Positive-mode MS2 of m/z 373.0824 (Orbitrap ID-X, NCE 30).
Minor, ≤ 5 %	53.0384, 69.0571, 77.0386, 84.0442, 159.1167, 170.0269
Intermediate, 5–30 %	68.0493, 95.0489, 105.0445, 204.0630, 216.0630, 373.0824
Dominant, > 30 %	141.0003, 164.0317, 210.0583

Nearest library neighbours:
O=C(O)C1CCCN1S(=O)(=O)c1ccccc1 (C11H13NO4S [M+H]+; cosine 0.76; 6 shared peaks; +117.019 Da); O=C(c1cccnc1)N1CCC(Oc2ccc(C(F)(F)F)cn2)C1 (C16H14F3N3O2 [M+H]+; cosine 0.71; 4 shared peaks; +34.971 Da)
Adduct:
[M+H]+
Top-ranked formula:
C16H15F3N2O3S
Annotated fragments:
210.0583 C10H12NO2S+; 164.0317 C6H5F3NO+; 141.0003 C6H5O2S+
What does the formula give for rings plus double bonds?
9
Structural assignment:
O=S(=O)(c1ccccc1)N1CCC(Oc2cc(C(F)(F)F)ccn2)C1
